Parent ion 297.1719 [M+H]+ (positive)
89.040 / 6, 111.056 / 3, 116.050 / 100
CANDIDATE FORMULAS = C17H20N4O (+3.1 ppm), C12H26FN2O3P (-6.4 ppm), C10H17FN10 (+8.3 ppm); 20 CHNOPSFCl formulas within 10 ppm
FORMULA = C17H20N4O
PRECURSOR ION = C17H21N4O+
FRAGMENTS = 116.050 C8H6N+
GROUPS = alcohol, secondary amine, nitrile, benzene ring, pyrazole
SMILES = CCC(NC1CC(O)C1n1cccn1)c1ccc(C#N)cc1
INSTRUMENT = Bruker timsTOF Pro 2
COLLISION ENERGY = 40 eV
CCS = 173.6
